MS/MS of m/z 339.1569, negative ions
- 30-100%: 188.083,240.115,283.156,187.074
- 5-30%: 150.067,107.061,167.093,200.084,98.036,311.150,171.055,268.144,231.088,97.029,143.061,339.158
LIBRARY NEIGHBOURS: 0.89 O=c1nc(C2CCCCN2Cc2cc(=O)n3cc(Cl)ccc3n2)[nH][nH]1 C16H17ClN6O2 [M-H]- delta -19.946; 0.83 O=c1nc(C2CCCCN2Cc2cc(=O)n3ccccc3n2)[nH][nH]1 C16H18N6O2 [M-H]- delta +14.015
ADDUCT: [M-H]-
NEUTRAL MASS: 340.1648
FORMULA: C17H20N6O2
FRAGMENTS: 240.115 C14H14N3O-, 200.084 C11H10N3O-, 188.083 C10H10N3O-, 167.093 C7H11N4O-, 150.067 C7H8N3O-
SMILES: Cc1ccc2nc(CN3CCCCC3c3nc(=O)[nH][nH]3)cc(=O)n2c1
NAME: 5-[1-({7-methyl-4-oxo-4H-pyrido[1,2-a]pyrimidin-2-yl}methyl)piperidin-2-yl]-2,3-dihydro-1H-1,2,4-triazol-3-one
INSTRUMENT: Bruker timsTOF Pro 2
COLLISION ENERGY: 40 eV
CCS: 192.2
